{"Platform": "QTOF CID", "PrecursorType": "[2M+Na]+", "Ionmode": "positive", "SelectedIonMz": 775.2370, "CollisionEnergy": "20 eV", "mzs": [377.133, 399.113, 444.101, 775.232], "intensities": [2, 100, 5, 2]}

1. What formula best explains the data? C19H18F2N2O4
2. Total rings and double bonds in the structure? 11
